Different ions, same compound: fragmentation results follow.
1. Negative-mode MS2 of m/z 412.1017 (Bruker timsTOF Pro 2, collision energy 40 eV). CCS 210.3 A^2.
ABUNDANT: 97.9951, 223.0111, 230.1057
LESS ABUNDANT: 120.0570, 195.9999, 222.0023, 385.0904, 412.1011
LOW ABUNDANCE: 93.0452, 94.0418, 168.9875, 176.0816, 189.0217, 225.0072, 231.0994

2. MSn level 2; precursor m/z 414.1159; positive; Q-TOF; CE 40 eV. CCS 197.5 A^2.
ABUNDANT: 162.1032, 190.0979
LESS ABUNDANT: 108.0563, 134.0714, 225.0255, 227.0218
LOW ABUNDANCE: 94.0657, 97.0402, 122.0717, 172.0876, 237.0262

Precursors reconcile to 413.1090 from 412.1017 as [M-H]-, 413.1086 from 414.1159 as [M+H]+.
Based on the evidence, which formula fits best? C20H20ClN5OS. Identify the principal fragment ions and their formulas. from the [M-H]- precursor, 385.0904 C19H18ClN4OS-, 223.0111 C10H8ClN2S-, 120.0570 C6H6N3-, 97.9951 C3H2N2S-. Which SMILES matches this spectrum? O=C(Nc1ncc(Cc2cccc(Cl)c2)s1)C1CCCN(c2cnccn2)C1.
